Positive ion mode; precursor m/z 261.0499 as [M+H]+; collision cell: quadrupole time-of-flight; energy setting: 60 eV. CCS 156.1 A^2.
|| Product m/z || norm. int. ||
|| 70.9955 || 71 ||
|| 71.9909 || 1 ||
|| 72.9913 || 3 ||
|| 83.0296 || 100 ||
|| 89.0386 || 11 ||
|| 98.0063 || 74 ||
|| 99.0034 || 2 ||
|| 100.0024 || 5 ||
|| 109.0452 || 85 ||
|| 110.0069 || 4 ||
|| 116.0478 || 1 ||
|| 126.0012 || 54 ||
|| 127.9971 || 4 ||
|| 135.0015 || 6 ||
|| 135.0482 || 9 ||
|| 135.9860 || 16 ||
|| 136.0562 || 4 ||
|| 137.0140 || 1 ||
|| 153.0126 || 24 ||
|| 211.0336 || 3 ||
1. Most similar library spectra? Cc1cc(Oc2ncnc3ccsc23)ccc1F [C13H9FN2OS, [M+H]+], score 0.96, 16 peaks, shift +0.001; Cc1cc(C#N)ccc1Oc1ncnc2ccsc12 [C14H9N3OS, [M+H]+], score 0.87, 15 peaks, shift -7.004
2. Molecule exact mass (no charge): 260.0420
3. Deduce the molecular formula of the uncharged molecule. C13H9FN2OS
4. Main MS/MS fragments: 135.9860 C6H2NOS+, 109.0452 C7H6F+, 83.0296 C5H4F+
5. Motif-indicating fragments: 109.0452 = fluorobenzyl
6. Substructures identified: benzene ring, thiophene, pyrimidine, aryl fluoride
7. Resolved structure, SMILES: Cc1ccc(F)cc1Oc1ncnc2ccsc12
8. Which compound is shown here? 4-(5-fluoro-2-methylphenoxy)thieno[3,2-d]pyrimidine
